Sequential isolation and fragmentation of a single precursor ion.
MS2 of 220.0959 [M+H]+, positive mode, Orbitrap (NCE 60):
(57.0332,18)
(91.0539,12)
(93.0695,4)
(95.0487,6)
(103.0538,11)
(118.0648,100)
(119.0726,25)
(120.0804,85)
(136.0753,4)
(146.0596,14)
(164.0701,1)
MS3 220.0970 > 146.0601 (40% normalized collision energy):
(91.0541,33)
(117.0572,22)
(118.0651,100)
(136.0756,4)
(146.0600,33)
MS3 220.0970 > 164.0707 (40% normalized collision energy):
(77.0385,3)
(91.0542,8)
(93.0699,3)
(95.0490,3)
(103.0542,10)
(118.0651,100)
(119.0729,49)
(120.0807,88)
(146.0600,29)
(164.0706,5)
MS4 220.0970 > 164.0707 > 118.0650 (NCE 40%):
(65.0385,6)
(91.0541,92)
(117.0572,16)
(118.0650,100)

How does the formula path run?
C12H14NO3+ -(C3H6O2)-> C9H8NO+
C12H14NO3+ -(C3H4O)-> C9H10NO2+ -(CH2O2)-> C8H8N+
{"formula": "C12H13NO3", "smiles": "CCC(=O)N1CCc2cc(C(=O)O)ccc21", "name": "1-Propionylindoline-5-carboxylic acid"}
